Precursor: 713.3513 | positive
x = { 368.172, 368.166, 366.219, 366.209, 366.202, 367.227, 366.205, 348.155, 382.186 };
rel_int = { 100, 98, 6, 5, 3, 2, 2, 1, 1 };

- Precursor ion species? [2M+Na]+
- Neutral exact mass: 345.1801
- Based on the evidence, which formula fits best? C17H23N5O3
- Which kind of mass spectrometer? Bruker timsTOF Pro 2
- CE: 20 eV
- CCS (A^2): 257.5
